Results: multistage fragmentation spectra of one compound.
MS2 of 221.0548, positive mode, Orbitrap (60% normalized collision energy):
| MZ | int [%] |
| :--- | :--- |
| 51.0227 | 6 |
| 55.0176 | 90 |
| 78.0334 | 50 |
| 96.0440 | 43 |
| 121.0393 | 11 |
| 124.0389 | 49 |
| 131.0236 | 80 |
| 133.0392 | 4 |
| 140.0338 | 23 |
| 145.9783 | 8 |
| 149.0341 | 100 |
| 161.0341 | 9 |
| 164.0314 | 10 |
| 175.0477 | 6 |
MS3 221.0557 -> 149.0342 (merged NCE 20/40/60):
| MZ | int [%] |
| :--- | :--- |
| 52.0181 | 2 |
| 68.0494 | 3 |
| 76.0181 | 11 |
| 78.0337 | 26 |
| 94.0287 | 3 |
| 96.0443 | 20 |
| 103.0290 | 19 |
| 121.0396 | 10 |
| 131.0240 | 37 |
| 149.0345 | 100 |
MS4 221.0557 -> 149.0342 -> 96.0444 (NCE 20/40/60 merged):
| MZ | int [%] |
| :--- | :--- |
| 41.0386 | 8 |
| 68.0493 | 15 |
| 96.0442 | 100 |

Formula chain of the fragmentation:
C10H9N2O4+ -(C3H4O2)-> C7H5N2O2+
State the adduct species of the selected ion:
[M+H]+
Top-ranked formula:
C10H8N2O4
SMILES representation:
O=C(O)CCN1C(=O)c2cccnc2C1=O
